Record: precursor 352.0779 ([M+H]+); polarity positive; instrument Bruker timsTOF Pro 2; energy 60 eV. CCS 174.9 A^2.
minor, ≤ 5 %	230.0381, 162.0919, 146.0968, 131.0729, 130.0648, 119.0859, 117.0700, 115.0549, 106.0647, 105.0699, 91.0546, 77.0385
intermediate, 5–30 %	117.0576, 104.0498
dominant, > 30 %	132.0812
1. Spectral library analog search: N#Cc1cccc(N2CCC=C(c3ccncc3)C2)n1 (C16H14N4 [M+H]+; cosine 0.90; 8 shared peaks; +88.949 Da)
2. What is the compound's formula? C17H18ClNO3S
3. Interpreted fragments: 132.0812 C9H10N+; 117.0576 C8H7N+; 104.0498 C7H6N+
4. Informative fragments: 91.0546 = benzyl/tropylium; 77.0385 = phenyl
5. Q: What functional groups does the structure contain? methoxy; aniline nitrogen; sulfonamide; benzene ring; aryl chloride
6. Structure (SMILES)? C1(C)CCc2ccccc2N1S(=O)(=O)c1cc(Cl)ccc1OC
